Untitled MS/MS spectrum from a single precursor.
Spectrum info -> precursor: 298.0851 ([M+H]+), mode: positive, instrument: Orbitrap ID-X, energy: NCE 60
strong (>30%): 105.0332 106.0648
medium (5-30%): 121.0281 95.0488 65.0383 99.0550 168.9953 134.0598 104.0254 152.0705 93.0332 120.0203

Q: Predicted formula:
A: C12H15N3O4S
Q: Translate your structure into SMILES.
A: CNC(=O)c1cccc(S(=O)(=O)N2CCNC(=O)C2)c1
